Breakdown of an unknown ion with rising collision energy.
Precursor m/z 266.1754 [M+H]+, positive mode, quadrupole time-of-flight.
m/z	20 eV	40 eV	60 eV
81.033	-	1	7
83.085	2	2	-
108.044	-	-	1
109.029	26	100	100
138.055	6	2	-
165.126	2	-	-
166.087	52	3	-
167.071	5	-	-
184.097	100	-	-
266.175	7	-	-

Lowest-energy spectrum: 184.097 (C9H14NO3+) on top. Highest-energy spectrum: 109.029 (C6H5O2+) on top.
FRAGMENTS	184.097 C9H14NO3+; 166.087 C9H12NO2+; 109.029 C6H5O2+
FORMULA	C15H23NO3
SMILES	Cc1ccoc1C(=O)N(CCCO)C1CCCCC1
NAME	N-cyclohexyl-N-(3-hydroxypropyl)-3-methylfuran-2-carboxamide
